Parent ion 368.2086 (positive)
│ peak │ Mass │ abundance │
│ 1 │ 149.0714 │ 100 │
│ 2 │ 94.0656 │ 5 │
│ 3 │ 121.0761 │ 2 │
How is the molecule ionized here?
[M+H]+
What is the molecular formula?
C20H25N5O2
Write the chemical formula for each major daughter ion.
149.0714 C8H9N2O+, 94.0656 C6H8N+
SMILES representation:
O=C(c1ccc(N(C)C)nc1)N1CCC(C(=O)Nc2cc(C)ccn2)CC1
MS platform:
Bruker timsTOF Pro 2
CE:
40 eV
CCS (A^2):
188.5
